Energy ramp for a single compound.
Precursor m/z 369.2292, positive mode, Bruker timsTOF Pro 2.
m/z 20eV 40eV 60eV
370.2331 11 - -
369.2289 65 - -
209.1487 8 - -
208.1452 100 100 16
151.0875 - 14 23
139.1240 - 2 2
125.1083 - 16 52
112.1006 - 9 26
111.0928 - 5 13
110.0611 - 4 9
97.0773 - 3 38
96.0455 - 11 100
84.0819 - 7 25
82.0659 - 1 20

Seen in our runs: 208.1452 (C11H18N3O+) tops the low-energy scan, 96.0455 (C5H6NO+) tops the high-energy scan.
Adduct	[M+H]+
Fragments	208.1452 C11H18N3O+, 151.0875 C8H11N2O+, 125.1083 C7H13N2+, 112.1006 C6H12N2+, 111.0928 C6H11N2+, 97.0773 C5H9N2+, 96.0455 C5H6NO+, 84.0819 C5H10N+
Formula	C21H28N4O2
Name	2-{4-[(3-methyl-1,2-oxazol-5-yl)methyl]piperazin-1-yl}-1-(1,2,3,4-tetrahydroisoquinolin-2-yl)propan-1-one
Smiles	Cc1cc(CN2CCN(C(C)C(=O)N3CCc4ccccc4C3)CC2)on1
